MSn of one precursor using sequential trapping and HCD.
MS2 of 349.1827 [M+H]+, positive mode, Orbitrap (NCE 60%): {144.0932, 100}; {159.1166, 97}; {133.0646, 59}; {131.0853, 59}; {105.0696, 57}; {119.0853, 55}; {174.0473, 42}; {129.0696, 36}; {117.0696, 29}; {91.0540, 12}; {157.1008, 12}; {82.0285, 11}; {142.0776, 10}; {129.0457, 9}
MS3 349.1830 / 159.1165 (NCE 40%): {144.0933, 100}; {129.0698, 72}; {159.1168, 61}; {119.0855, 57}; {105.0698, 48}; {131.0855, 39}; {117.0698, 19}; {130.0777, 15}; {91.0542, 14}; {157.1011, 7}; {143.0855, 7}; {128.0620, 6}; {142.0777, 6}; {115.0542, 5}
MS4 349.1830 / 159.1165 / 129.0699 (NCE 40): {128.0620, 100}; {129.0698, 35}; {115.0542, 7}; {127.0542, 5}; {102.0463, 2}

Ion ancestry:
C18H23F2N4O+, minus C6H8F2N4O gives C12H15+, minus C2H6 gives C10H9+
State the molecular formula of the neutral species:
C18H22F2N4O
Deduced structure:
C1CN(C(=O)Nc2cnn(CC(F)F)c2)CC1c1cc(C)cc(C)c1
